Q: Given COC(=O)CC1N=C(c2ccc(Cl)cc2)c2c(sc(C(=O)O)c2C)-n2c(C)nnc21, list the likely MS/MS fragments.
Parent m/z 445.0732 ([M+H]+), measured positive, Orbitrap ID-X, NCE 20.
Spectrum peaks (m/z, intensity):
mz,intensity,formula
276.043,46,C12H10N3O3S+
371.035,90,C17H12ClN4O2S+
372.045,111,
385.053,56,C18H14ClN4O2S+
413.047,415,C19H14ClN4O3S+
445.073,999,C20H18ClN4O4S+
